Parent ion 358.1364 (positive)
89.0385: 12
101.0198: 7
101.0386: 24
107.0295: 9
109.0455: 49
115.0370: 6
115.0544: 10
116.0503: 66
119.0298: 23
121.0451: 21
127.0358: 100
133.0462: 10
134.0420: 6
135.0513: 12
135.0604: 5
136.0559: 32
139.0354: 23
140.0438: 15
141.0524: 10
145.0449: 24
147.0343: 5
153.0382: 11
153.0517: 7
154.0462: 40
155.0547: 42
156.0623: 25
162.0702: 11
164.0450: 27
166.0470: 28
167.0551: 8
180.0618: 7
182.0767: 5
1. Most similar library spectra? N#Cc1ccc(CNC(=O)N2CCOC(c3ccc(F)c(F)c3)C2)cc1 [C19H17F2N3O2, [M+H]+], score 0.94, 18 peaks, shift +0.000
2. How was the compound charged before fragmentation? [M+H]+
3. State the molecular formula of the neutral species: C19H17F2N3O2
4. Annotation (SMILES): N#Cc1cccc(CNC(=O)N2CCOC(c3ccc(F)c(F)c3)C2)c1
5. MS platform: Bruker timsTOF Pro 2
6. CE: 60 eV
7. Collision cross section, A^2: 188.1
